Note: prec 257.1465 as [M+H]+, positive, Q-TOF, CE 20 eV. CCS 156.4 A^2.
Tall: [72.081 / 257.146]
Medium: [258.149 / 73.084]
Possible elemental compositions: C15H22ClF (-0.7 ppm), C8H16N8O2 (-1.6 ppm), C13H18F2N2O (+2.0 ppm), C11H23F2O2P (-4.5 ppm), C12H23ClF2O (-5.2 ppm); 12 CHNOPSFCl formulas within 10 ppm. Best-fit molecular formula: C13H18F2N2O. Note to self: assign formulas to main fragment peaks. 72.081 C4H10N+. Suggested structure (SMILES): CN(CC)CC(=O)NCCc1c(F)cccc1F.
